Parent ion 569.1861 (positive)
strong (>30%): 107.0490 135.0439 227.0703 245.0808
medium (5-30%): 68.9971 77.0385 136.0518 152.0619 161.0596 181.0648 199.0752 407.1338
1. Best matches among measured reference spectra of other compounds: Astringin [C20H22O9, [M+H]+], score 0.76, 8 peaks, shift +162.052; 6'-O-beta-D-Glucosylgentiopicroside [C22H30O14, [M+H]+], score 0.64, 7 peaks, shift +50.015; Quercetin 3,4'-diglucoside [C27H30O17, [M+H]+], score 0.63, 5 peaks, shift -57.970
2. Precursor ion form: [M+H]+
3. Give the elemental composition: C26H32O14
4. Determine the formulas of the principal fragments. 245.0808 C14H13O4+, 135.0439 C8H7O2+, 107.0490 C7H7O+
5. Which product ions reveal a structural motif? 77.0385 = phenyl
6. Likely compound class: Stilbene glycosides
7. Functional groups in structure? phenol; alcohol; glycoside; benzene ring
8. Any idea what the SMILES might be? OCC1OC(Oc2cc(O)cc(C=Cc3ccc(OC4OC(CO)C(O)C(O)C4O)cc3O)c2)C(O)C(O)C1O
9. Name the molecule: Mulberroside A
10. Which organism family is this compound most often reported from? Moraceae
11. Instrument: Orbitrap ID-X, MSn scans merged into one pseudo-MS2
12. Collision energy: merged NCE 15/20/40/60
